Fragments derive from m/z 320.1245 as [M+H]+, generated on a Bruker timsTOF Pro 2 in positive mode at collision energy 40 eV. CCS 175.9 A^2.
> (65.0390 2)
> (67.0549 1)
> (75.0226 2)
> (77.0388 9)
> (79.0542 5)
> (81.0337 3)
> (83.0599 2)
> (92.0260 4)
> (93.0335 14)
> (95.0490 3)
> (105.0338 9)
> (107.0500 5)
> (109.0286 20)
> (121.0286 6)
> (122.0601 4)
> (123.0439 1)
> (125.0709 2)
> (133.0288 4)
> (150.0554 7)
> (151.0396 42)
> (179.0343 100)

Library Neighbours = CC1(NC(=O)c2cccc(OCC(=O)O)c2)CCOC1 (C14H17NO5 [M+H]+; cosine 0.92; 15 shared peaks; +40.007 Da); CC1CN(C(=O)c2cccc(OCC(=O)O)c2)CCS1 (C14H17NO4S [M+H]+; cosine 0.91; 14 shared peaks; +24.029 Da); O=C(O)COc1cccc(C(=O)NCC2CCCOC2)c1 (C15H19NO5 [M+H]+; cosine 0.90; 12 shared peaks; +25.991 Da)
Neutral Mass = 319.1168
Formula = C15H17N3O5
Diagnostic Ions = 105.0338 = benzoyl, 77.0388 = phenyl
Smiles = Cc1nc(C(C)(C)NC(=O)c2cccc(OCC(=O)O)c2)no1
